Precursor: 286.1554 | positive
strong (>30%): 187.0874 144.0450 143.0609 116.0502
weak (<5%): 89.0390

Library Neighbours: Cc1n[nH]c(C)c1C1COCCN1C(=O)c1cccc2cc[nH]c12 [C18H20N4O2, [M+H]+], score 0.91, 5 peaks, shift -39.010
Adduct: [M+H]+
Candidate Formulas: C8H21ClFN7O (+0.4 ppm), C9H19N9S (-1.0 ppm), C16H19N3O2 (+1.4 ppm), C8H23N5O4S (+3.7 ppm), C11H25FNO4P (-8.4 ppm); 22 CHNOPSFCl formulas within 10 ppm
Formula: C16H19N3O2
Precursor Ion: C16H20N3O2+
Fragments: 187.0874 C11H11N2O+; 144.0450 C9H6NO+; 143.0609 C9H7N2+; 116.0502 C8H6N+
Groups: amide; lactam; benzene ring; indole; piperazine
Smiles: CC(C)C1C(=O)NCCN1C(=O)c1cccc2cc[nH]c12
Instrument: Bruker timsTOF Pro 2
Collision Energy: 40 eV
Ccs: 163.7
